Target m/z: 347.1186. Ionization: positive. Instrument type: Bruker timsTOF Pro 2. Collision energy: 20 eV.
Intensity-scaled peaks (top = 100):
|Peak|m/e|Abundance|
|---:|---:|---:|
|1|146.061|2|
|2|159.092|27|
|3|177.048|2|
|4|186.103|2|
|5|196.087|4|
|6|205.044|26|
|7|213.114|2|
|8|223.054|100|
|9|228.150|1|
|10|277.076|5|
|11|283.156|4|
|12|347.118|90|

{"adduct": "[M+H]+", "formula": "C16H18N4O3S", "fragments": "277.076 C12H13N4O2S+, 223.054 C10H11N2O2S+, 205.044 C10H9N2OS+, 159.092 C10H11N2+", "smiles": "Cc1cccc(-n2ccnc2S(=O)(=O)Cc2noc(C(C)C)n2)c1"}
